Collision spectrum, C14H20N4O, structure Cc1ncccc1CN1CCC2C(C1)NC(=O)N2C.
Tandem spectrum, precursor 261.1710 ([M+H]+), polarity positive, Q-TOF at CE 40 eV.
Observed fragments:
peak_mz | I(rel) | Ion
77.039 | 0.05 | C6H5+
78.034 | 0.03 | C5H4N+
79.055 | 0.05 | C6H7+
82.066 | 0.02 | C5H8N+
93.058 | 0.18 | C6H7N+
106.066 | 1.00 | C7H8N+
108.081 | 0.44 | C7H10N+
156.114 | 0.03 | C7H14N3O+
